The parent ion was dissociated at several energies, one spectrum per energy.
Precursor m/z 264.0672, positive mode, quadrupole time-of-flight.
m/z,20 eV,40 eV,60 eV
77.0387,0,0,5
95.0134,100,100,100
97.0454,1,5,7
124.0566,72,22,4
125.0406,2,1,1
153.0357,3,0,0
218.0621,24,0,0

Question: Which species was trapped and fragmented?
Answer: [M+H]+
Question: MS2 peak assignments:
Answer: 218.0621 C12H9FNO2+; 124.0566 C7H7FN+
Question: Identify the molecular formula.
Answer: C13H10FNO4
Question: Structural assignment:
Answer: O=C(NC(C(=O)O)c1ccccc1F)c1ccoc1
Question: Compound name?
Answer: 2-(2-fluorophenyl)-2-[(furan-3-yl)formamido]acetic acid
